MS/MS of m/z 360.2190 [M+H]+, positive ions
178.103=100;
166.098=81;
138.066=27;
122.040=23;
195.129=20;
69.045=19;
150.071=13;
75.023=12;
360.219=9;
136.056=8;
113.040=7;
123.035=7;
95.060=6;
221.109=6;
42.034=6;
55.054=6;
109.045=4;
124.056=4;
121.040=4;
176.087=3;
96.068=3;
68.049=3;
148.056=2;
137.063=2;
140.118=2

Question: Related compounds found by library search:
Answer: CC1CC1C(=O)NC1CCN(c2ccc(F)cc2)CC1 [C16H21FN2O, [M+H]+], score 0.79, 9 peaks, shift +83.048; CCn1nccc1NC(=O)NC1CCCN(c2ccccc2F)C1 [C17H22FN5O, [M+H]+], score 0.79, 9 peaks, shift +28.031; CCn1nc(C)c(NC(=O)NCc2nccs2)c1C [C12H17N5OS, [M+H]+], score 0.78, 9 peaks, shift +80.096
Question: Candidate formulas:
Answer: C11H30FN7O3S (+0.7 ppm), C19H26FN5O (-1.2 ppm), C11H28ClF2N9 (-2.0 ppm), C22H25N5 (+2.0 ppm); 15 CHNOPSFCl formulas within 5 ppm
Question: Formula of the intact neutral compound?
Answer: C19H26FN5O
Question: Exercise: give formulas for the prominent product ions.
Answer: 195.129 C11H16FN2+, 178.103 C11H13FN+, 166.098 C8H12N3O+, 150.071 C9H9FN+, 138.066 C6H8N3O+, 122.040 C7H5FN+, 75.023 C6H3+, 69.045 C3H5N2+
Question: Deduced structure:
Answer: CCn1nc(C)c(NC(=O)NC2CCCN(c3ccccc3F)C2)c1C
Question: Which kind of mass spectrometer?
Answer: Orbitrap ID-X, MSn scans merged into one pseudo-MS2
Question: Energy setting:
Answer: merged NCE 20/30/40/60
